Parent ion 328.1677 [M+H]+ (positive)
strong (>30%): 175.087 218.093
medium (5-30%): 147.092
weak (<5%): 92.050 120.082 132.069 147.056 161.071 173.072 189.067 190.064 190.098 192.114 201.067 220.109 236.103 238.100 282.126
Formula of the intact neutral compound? C15H22FN3O4. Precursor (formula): C15H23FN3O4+. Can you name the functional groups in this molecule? ester, carbamate, piperidine, imidazole. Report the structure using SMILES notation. CCOC(=O)c1[nH]c(C2CCN(C(=O)OCCF)CC2)nc1C. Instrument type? Bruker timsTOF Pro 2. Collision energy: 40 eV. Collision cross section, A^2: 173.8.
